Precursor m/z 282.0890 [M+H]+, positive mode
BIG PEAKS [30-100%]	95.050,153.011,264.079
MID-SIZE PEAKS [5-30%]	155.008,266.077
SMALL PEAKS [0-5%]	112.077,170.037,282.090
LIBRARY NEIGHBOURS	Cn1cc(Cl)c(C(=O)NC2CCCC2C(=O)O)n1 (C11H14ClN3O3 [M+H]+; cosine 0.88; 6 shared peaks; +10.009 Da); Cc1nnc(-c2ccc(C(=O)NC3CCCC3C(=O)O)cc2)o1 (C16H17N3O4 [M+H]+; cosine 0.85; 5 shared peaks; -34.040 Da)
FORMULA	C14H16ClNO3
FRAGMENTS	264.079 C14H15ClNO2+, 170.037 C8H9ClNO+, 153.011 C8H6ClO+, 112.077 C6H10NO+, 95.050 C6H7O+
NEUTRAL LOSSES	H2O (water) to 264.079
SMILES	Cc1cc(Cl)cc(C(=O)NC2CCCC2C(=O)O)c1
INSTRUMENT	Bruker timsTOF Pro 2
COLLISION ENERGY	20 eV
CCS	165.5
